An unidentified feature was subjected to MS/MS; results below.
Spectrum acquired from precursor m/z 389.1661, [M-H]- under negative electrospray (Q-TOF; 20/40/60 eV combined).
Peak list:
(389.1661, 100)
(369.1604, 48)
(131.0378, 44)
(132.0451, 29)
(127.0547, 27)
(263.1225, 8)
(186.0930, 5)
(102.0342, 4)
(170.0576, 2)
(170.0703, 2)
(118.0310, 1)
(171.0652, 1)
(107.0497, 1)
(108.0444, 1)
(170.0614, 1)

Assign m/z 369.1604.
C24H21N2O2-
Which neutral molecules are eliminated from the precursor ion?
FH (hydrogen fluoride) to 369.1604
Formula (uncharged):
C24H23FN2O2
Which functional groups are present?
amide, benzene ring, piperidine, aryl fluoride
Structure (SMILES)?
c1ccc2ccccc2c1C(=O)N1CCCC(C(=O)NCc2ccccc2F)C1
